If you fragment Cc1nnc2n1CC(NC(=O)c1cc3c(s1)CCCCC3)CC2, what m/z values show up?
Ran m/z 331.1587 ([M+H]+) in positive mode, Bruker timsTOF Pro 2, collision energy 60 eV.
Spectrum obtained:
STRONG | 179.053 [C10H11OS+]
MEDIUM | 91.054, 97.011 [C5H5S+], 97.063, 110.071 [C5H8N3+], 115.054, 117.070, 123.027 [C7H7S+], 125.006 [C6H5OS+], 136.087 [C7H10N3+], 181.049
WEAK | 78.034 [C5H4N+], 79.054, 93.070, 151.059 [C9H11S+], 178.069 [C10H12NS+]
Collision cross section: 185.4
